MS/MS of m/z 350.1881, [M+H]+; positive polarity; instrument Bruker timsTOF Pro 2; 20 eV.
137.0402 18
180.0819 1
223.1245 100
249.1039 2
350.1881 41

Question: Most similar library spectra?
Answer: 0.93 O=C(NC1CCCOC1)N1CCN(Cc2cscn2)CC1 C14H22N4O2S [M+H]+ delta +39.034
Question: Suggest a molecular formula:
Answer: C18H24FN3O3
Question: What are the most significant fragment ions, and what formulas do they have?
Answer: 223.1245 C12H16FN2O+; 137.0402 C8H6FO+
Question: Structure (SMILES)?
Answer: Cc1ccc(C(=O)N2CCN(C(=O)NCC3CCCO3)CC2)cc1F
